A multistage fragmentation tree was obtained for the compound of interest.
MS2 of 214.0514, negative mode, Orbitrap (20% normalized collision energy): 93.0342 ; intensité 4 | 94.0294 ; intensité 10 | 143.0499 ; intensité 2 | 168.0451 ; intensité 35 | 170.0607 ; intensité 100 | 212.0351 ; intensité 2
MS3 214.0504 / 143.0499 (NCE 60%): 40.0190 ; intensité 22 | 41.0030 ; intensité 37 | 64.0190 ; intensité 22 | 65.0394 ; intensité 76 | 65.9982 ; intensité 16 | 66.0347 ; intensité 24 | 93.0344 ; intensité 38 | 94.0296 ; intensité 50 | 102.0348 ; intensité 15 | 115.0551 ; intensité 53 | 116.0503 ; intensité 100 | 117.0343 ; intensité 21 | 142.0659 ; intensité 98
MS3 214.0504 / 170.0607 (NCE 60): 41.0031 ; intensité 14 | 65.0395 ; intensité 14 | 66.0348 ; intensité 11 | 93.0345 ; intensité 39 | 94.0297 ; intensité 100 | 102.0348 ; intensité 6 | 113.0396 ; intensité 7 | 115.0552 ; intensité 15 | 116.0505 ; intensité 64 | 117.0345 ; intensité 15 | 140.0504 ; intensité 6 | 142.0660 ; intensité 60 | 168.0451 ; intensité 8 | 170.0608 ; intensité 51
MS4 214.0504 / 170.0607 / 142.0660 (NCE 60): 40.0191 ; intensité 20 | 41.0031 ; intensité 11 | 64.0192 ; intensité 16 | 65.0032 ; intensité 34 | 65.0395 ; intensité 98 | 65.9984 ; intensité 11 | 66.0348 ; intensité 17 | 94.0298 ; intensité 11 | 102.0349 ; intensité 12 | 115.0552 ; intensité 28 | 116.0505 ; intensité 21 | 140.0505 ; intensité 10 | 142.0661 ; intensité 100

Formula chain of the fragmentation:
C12H8NO3-, minus CO2 gives C11H8NO-, minus CO gives C10H8N-
Name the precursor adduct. [M-H]-. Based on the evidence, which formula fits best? C12H9NO3. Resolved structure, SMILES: O=C(O)c1ccncc1Oc1ccccc1.
